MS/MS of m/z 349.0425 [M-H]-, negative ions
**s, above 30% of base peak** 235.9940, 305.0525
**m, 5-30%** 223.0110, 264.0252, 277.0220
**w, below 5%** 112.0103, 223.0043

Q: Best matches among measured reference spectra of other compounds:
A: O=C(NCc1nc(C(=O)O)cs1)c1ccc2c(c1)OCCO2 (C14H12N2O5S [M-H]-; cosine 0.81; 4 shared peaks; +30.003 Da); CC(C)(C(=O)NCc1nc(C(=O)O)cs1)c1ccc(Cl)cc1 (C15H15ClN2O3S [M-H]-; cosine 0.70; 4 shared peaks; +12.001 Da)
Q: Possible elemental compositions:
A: C16H15ClN2O3S (+1.7 ppm), C8H19ClN4O5S2 (+3.5 ppm), C10H13F2N6O2PS (-8.2 ppm), C12H17Cl2N4O2P (+9.0 ppm); 137 CHNOPSFCl formulas within 10 ppm
Q: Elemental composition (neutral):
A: C16H15ClN2O3S
Q: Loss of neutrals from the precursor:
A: CO2 (carbon dioxide) to 305.0525
Q: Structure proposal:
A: O=C(O)c1csc(CNC(=O)C2(c3cccc(Cl)c3)CCC2)n1
Q: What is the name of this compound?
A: 2-({[1-(3-chlorophenyl)cyclobutyl]formamido}methyl)-1,3-thiazole-4-carboxylic acid
Q: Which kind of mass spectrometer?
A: Bruker timsTOF Pro 2
Q: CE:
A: stepped 20/40/60 eV
Q: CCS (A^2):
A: 186.8
